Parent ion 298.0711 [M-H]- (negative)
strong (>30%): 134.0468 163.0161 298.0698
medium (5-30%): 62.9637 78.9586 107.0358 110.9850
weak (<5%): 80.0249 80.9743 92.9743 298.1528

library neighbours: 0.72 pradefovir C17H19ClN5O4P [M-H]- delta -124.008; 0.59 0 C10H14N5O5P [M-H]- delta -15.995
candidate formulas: C10H14N5O4P (+0.1 ppm), C9H15F6NOS (+1.7 ppm), C16H13NO5 (-3.3 ppm), C8H15ClFN5O4 (-4.3 ppm), C9H18NO8P (+4.6 ppm); 21 CHNOPSFCl formulas within 5 ppm
formula: C10H14N5O4P
class: Imidazopyrimidines / Purines and purine derivatives
smiles: Nc1ncc2ncn(CC3(OCP(=O)(O)O)CC3)c2n1
name: Besifovir
instrument: Orbitrap ID-X
collision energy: stepped or merged NCE 20/30/45/60
